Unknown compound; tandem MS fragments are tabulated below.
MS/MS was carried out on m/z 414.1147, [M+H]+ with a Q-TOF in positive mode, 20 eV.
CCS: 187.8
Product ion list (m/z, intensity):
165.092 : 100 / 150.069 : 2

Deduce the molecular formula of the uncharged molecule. C19H24ClNO5S
Equivalents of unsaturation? 8
Structure, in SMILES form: O(C)c1ccc(CCNS(=O)(=O)c2cc(Cl)c(C)cc2OCC)cc1OC
Name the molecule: 5-chloro-N-[2-(3,4-dimethoxyphenyl)ethyl]-2-ethoxy-4-methylbenzene-1-sulfonamide
